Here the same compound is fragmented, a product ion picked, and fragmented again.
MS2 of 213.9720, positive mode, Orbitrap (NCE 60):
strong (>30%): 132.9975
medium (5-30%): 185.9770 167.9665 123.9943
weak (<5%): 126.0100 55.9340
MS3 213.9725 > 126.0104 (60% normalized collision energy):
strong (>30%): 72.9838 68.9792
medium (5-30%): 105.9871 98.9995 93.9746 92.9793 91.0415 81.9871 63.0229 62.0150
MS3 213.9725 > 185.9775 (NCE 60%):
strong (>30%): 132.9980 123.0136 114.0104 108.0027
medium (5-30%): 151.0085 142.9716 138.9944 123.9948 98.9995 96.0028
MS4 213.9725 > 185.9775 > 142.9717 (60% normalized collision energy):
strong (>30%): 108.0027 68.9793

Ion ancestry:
C8H5ClNO2S+ -(CO)-> C7H5ClNOS+ -(CHNO)-> C6H4ClS+
Adduct: [M+H]+
Formula: C8H4ClNO2S
Smiles: O=C(O)c1nc2cc(Cl)ccc2s1
